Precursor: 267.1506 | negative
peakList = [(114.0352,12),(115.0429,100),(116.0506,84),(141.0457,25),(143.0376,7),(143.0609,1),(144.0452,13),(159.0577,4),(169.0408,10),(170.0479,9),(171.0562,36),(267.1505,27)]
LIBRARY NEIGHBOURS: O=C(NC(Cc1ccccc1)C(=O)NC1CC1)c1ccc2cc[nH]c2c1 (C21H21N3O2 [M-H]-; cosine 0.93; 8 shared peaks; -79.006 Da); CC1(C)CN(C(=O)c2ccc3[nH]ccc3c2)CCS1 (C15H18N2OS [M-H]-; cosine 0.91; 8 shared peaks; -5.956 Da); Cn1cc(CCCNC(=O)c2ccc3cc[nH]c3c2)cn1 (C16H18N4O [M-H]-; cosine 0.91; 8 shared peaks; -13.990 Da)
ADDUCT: [M-H]-
NEUTRAL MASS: 268.1576
FORMULA: C17H20N2O
FRAGMENTS: 171.0562 C10H7N2O-; 170.0479 C10H6N2O-; 169.0408 C10H5N2O-; 144.0452 C9H6NO-; 141.0457 C9H5N2-; 116.0506 C8H6N-; 115.0429 C8H5N-; 114.0352 C8H4N-
SMILES: c1cc2ccc(C(=O)NC3CC34CCCCC4)cc2[nH]1
NAME: N-{spiro[2.5]octan-1-yl}-1H-indole-6-carboxamide
INSTRUMENT: Bruker timsTOF Pro 2
COLLISION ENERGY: 40 eV
CCS: 172.6
